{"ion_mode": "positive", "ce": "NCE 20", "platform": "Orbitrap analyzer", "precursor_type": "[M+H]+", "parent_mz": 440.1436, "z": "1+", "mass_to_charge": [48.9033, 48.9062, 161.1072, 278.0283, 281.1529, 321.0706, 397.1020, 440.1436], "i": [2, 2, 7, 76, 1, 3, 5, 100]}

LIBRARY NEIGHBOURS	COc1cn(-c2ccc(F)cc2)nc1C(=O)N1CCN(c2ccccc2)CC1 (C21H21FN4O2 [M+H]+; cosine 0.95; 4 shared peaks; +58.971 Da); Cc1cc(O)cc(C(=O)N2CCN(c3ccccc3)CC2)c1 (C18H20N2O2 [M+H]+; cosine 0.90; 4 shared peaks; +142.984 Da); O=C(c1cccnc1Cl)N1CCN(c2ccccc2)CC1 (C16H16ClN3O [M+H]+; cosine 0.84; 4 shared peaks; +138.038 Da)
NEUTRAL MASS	439.1366
FORMULA	C23H22FN3O3S
SMILES	O=S(=O)(Nc1cccc(C(=O)N2CCN(c3ccccc3)CC2)c1)c1cccc(F)c1
